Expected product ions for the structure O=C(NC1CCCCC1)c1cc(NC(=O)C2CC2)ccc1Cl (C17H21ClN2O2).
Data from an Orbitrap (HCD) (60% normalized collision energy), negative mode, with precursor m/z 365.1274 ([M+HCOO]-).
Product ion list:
big peaks [over 30%]: 44.9976	158.0600	319.1203 [C17H20ClN2O2-]
mid-size peaks [5 to 30%]: 126.0106	215.1176	251.0943	283.1437
small peaks [up to 5%]: 160.0757
